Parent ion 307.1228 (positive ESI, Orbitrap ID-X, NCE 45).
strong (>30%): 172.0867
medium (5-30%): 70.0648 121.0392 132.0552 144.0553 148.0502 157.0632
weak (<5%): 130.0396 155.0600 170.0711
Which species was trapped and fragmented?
[M+H]+
Which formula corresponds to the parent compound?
C14H18N4O2S
Key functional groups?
nitrile; sulfonamide; pyridine; pyrrolidine
Identity:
N-[1-(5-cyanopyridin-2-yl)pyrrolidin-3-yl]-N-methylcyclopropanesulfonamide
Structure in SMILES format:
CN(C1CCN(c2ccc(C#N)cn2)C1)S(=O)(=O)C1CC1
